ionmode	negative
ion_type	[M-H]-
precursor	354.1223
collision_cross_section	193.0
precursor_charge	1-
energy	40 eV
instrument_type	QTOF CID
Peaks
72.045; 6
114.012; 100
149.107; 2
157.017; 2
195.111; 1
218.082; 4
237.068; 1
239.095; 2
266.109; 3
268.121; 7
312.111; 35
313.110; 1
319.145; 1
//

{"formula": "C16H22ClN3O4", "smiles": "CC(=O)N(CC(=O)O)C1CCCN(C(=O)c2cc(Cl)cn2C)CC1"}
